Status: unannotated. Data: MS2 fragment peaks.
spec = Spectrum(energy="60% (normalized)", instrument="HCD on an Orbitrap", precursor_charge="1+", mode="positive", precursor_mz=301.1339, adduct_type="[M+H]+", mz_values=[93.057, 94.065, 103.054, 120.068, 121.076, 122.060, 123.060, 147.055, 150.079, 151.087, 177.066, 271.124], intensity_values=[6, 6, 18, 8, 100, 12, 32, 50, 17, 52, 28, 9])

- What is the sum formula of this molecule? C17H17FN2O2
- SMILES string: CC(C(=O)Nc1cnc2c(c1)COCC2)c1cccc(F)c1
